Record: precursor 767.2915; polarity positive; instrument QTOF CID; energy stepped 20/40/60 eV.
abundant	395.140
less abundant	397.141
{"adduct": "[2M+Na]+", "formula": "C20H24N2O3S", "precursor_ion": "C40H48N4NaO6S2+", "fragments": "395.140 C20H24N2NaO3S+", "rdbe": "10"}
